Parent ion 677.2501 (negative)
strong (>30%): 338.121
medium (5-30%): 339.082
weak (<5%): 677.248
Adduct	[2M-H]-
Neutral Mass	339.1282
Formula	C17H19F2NO4
Fragments	338.121 C17H18F2NO4-
Instrument	Bruker timsTOF Pro 2
Collision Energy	20 eV
Ccs	249.8
